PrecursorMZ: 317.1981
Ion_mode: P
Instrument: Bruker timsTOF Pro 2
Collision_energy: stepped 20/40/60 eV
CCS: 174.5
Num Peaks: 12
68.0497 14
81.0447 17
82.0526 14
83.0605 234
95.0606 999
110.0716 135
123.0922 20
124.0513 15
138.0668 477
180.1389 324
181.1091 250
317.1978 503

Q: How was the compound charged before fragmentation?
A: [M+H]+
Q: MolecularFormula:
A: C17H24N4O2
Q: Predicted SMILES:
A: CC(C)c1ccccc1OCCNC(=O)NCc1ccnn1C
